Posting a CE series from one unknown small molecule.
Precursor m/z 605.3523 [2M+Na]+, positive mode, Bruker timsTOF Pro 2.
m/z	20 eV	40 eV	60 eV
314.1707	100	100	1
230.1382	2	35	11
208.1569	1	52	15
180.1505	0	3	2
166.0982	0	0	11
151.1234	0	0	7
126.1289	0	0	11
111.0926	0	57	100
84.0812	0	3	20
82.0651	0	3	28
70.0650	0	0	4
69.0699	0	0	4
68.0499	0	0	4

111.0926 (C6H11N2+) becomes the base peak at high energy, while 314.1707 (C13H21N7NaO+) holds that role at low energy.
Assign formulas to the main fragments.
314.1707 C13H21N7NaO+, 230.1382 C10H17N5Na+, 208.1569 C10H18N5+, 166.0982 C8H12N3O+, 111.0926 C6H11N2+, 84.0812 C5H10N+, 82.0651 C5H8N+
Anyone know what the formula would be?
C13H21N7O
Structural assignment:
CCCCn1nnnc1CN1CCCC1c1noc(C)n1
